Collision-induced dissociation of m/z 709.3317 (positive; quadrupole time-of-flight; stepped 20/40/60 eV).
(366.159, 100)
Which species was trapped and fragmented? [2M+Na]+
Predicted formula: C16H23F2N3O3
